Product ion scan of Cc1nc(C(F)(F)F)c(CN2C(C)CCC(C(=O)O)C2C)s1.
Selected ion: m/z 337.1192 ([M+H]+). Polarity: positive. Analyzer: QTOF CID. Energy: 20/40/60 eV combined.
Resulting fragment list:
over 30% at m/z 180.0095 [C6H5F3NS+] 337.1200 [C14H20F3N2O2S+].
5 to 30% at m/z 88.9860 158.1180 [C8H16NO2+] 136.0373 138.9827.
up to 5% at m/z 140.1074 [C8H14NO+] 112.9671 156.1023 [C8H14NO2+] 130.0125 [C5H5FNS+] 112.1125 [C7H14N+].
CCS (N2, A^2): 168.2
